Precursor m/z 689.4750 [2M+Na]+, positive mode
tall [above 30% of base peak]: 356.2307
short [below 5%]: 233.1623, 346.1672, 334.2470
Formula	C19H31N3O2
Smiles	CC(=O)N(C1CCC1)C1CCCN(C(=O)NC2C=CCCC2)CC1
Instrument	Bruker timsTOF Pro 2
Collision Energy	20/40/60 eV combined
Ccs	268.0
